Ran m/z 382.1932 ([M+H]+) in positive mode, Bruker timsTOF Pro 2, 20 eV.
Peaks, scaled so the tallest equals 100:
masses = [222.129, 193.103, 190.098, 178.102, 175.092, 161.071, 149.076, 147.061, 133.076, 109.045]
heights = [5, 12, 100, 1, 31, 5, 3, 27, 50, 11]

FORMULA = C22H24FN3O2
SMILES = Cc1ccc(-c2noc(CNC3(Cc4ccc(F)cc4)CCOCC3)n2)cc1
